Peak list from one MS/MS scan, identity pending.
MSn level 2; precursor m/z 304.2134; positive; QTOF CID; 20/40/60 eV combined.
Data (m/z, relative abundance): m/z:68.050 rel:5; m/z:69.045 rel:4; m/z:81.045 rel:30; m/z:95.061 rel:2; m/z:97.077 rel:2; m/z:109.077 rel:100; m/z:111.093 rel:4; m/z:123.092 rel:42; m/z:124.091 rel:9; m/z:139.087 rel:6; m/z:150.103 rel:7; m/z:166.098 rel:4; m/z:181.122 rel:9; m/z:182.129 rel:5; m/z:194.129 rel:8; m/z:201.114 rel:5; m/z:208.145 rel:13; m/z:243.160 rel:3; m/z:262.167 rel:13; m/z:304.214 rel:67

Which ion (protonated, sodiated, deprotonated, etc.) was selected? [M+H]+. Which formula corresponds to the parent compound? C16H25N5O. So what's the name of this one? 3-(3,5-dimethyl-1H-pyrazol-4-yl)-4-{[1-(propan-2-yl)-1H-pyrazol-5-yl]methyl}morpholine. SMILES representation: Cc1n[nH]c(C)c1C1COCCN1Cc1ccnn1C(C)C.
